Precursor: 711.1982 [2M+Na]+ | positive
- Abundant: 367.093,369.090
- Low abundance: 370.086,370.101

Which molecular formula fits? C17H17ClN4O2
What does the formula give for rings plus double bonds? 11
Which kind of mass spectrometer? Bruker timsTOF Pro 2
CE: 40 eV
Collision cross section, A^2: 255.0
